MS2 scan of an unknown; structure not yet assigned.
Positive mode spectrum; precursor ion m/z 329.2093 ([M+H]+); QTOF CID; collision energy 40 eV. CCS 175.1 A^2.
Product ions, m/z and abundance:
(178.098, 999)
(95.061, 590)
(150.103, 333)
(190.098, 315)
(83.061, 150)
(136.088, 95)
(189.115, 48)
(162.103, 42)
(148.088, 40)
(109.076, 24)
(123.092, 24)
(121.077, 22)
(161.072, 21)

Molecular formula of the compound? C17H24N6O
Molecular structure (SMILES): Cc1c[nH]nc1CNC1CCC(=O)N(C2CC2)C1c1nccn1C
